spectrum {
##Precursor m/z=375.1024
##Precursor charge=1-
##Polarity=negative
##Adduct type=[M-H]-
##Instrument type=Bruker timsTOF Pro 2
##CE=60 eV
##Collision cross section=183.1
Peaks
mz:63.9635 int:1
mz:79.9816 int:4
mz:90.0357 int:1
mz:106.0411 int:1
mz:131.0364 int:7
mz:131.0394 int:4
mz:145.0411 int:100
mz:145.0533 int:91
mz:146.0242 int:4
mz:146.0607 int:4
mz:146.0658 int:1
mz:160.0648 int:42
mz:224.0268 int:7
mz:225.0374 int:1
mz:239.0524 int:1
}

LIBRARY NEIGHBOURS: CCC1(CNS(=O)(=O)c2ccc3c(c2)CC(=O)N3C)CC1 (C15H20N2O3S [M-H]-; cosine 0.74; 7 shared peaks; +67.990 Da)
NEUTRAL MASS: 376.1093
FORMULA: C18H20N2O5S
FRAGMENTS: 146.0607 C9H8NO-, 145.0533 C9H7NO-, 79.9816 H2NO2S-
SMILES: COc1ccc(CNS(=O)(=O)c2ccc3c(c2)CC(=O)N3C)cc1OC
